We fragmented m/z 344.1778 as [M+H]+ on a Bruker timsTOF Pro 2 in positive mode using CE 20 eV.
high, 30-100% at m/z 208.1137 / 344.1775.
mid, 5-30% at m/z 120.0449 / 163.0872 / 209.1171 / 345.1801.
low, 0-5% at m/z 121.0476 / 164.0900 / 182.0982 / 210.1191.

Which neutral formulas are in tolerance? C10H24F2N7O2P (+2.4 ppm), C19H22FN3O2 (+2.7 ppm), C9H20F3N9O2 (+3.8 ppm), C11H26FN5O4S (+4.6 ppm), C13H27ClFN3O4 (+9.1 ppm); 44 CHNOPSFCl formulas within 10 ppm. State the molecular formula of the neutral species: C19H22FN3O2. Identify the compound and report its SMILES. Cc1cncc(C(=O)NC(C)c2cc(F)ccc2N2CCOCC2)c1.
